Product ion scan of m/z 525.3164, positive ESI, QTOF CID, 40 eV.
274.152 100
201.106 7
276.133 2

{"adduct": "[2M+Na]+", "formula": "C13H21N3O2", "rdbe": "5"}
